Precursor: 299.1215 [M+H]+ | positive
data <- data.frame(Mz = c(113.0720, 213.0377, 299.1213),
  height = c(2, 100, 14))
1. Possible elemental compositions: C17H18N2OS (+0.8 ppm), C14H19FN2O2S (-3.0 ppm), C12H24FO3PS (-8.6 ppm); 38 CHNOPSFCl formulas within 10 ppm
2. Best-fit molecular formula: C17H18N2OS
3. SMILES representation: C1Cc2cc(C(=O)N3CCC(N)C3)sc2-c2ccccc21
4. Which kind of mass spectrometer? Bruker timsTOF Pro 2
5. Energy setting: 20 eV
6. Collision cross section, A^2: 171.5
